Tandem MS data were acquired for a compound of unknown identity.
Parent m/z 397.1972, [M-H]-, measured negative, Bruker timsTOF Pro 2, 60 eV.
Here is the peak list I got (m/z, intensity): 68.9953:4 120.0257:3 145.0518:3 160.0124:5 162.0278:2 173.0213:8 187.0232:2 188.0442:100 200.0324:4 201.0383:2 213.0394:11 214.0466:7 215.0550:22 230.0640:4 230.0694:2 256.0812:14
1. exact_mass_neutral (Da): 398.2042
2. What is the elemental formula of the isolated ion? C18H24F3N6O-
3. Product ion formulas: 256.0812 C10H9F3N5-; 230.0640 C8H7F3N5-; 215.0550 C8H6F3N4-; 213.0394 C8H4F3N4-; 68.9953 CF3-
4. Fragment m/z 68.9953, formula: CF3-
5. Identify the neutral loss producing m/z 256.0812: C8H15NO
6. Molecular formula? C18H25F3N6O
7. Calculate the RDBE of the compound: 8
8. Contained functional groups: tertiary amine; piperidine; trifluoromethyl
9. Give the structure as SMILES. Cc1c(NC2CCN(CC3CCOC3)CC2)nn2c(C(F)(F)F)nnc2c1C
